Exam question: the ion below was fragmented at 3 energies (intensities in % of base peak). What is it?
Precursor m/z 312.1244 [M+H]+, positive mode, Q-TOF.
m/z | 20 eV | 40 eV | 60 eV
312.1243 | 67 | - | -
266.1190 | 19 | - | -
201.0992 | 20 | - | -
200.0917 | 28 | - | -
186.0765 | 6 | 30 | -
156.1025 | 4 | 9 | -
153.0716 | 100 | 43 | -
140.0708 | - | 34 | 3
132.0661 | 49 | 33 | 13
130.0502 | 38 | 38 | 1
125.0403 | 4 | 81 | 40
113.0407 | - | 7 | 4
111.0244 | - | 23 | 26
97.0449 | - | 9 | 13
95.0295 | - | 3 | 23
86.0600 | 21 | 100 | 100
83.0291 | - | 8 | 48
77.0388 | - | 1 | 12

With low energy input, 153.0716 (C9H10FO+) is the prominent product ion; with high energy input, 86.0600 (C4H8NO+) is.
Question: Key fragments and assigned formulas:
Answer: 266.1190 C14H17FNO3+; 201.0992 C9H15NO4+; 200.0917 C9H14NO4+; 186.0765 C8H12NO4+; 153.0716 C9H10FO+; 140.0708 C7H10NO2+; 132.0661 C5H10NO3+; 130.0502 C5H8NO3+
Question: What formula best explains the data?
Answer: C15H18FNO5
Question: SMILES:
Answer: c1cccc(F)c1OC(CC)C(=O)N1CCOC(C(=O)O)C1
Question: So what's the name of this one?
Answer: 4-[2-(2-fluorophenoxy)butanoyl]morpholine-2-carboxylic acid
